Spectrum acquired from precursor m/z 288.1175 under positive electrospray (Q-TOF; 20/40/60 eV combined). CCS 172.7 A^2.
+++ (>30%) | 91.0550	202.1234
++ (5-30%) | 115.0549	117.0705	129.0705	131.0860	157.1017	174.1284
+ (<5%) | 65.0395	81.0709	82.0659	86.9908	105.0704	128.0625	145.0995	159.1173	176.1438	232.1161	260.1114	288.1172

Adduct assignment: [M+H]+. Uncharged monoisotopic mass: 287.1092. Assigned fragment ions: 202.1234 C13H16NO+, 174.1284 C12H16N+, 117.0705 C9H9+, 115.0549 C9H7+, 91.0550 C7H7+. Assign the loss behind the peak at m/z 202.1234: C2H2N2S. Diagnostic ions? 91.0550 = benzyl/tropylium. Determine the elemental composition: C15H17N3OS. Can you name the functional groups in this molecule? amide; benzene ring; piperidine. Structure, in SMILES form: O=C(c1cnns1)N1CCC(Cc2ccccc2)CC1.
